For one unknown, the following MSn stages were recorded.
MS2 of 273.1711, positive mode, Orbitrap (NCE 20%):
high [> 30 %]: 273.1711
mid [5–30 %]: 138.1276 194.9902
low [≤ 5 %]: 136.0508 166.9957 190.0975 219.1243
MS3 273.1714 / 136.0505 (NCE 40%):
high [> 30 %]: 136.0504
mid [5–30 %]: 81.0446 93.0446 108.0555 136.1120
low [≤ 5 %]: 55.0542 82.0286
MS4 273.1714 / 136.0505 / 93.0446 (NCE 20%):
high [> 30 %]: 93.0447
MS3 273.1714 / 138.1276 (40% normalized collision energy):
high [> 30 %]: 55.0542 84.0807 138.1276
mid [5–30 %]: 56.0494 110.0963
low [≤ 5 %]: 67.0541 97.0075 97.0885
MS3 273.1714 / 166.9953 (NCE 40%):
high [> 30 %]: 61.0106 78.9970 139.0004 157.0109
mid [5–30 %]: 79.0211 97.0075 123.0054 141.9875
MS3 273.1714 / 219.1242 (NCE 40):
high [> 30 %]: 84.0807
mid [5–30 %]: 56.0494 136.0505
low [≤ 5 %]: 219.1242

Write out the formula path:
C15H21N4O+, minus C9H15N gives C6H6N3O+, minus CHNO gives C5H5N2+
C15H21N4O+, minus C6H5N3O gives C9H16N+
C15H21N4O+, minus C4H6 gives C11H15N4O+
1. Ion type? [M+H]+
2. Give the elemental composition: C15H20N4O
3. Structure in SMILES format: O=c1[nH]c2cccnc2n1C1CCCN(CC2CC2)C1
